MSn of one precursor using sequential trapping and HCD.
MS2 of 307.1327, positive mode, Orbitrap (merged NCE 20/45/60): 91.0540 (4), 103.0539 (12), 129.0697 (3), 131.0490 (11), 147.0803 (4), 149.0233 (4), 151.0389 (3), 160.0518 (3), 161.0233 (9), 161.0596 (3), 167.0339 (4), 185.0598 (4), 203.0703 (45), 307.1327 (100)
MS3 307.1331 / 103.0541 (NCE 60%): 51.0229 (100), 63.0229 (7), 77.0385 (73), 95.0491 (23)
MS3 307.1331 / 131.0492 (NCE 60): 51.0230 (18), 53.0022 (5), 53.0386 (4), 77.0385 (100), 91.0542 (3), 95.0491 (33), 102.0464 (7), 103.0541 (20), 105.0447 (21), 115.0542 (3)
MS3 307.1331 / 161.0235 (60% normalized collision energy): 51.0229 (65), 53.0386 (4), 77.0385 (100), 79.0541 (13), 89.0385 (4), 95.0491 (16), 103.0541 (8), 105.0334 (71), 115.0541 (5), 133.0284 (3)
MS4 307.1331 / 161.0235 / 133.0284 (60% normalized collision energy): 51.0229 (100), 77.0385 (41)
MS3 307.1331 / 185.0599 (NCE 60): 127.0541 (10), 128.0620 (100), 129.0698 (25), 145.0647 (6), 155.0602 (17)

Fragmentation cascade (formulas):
C20H19O3+, minus C12H12O3 gives C8H7+
C20H19O3+, minus C11H12O2 gives C9H7O+
C20H19O3+, minus C11H14 gives C9H5O3+, minus CO gives C8H5O2+
C20H19O3+, minus C8H10O gives C12H9O2+
Q: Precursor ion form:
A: [M+H]+
Q: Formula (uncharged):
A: C20H18O3
Q: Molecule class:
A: Phenylpropanoids and polyketides > Linear 1,3-diarylpropanoids > Chalcones and dihydrochalcones
Q: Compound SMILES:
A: CC1(C)C=Cc2c(ccc(C(=O)C=Cc3ccccc3)c2O)O1
Q: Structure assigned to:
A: lonchocarpin
